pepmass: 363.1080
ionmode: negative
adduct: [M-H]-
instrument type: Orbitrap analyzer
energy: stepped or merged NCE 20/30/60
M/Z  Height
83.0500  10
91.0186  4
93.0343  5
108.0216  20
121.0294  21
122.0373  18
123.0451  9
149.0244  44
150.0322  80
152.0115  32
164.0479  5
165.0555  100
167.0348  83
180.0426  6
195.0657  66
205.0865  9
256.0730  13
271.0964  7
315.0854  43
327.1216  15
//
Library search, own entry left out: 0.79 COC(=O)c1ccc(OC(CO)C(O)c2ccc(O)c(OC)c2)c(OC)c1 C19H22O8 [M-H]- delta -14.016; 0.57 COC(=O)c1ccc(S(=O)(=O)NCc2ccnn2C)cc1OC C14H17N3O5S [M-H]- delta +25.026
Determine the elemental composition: C18H20O8
Label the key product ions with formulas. 195.0657 C10H11O4-, 167.0348 C8H7O4-, 165.0555 C9H9O3-, 152.0115 C7H4O4-, 150.0322 C8H6O3-, 149.0244 C8H5O3-, 121.0294 C7H5O2-, 108.0216 C6H4O2-
Which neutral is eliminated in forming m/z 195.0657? C8H8O4
Class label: Diphenylethers
Predicted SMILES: COc1cc(C(=O)O)ccc1Oc1ccc(C(O)C(O)CO)cc1OC
